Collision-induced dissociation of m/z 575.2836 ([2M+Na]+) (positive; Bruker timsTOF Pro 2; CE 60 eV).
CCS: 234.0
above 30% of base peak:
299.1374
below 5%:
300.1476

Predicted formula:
C15H20N2O3
